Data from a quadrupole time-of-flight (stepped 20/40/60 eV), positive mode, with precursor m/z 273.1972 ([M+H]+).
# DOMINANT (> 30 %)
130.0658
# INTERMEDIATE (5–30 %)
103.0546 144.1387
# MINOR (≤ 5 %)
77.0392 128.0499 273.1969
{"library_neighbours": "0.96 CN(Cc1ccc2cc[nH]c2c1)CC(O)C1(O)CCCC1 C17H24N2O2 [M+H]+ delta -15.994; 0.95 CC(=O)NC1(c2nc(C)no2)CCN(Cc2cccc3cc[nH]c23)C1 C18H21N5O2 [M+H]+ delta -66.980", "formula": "C17H24N2O", "fragments": "144.1387 C8H18NO+, 130.0658 C9H8N+, 77.0392 C6H5+", "groups": "alcohol; tertiary amine; benzene ring; indole; piperidine", "smiles": "CCC1(CO)CCN(Cc2ccc3cc[nH]c3c2)CC1"}
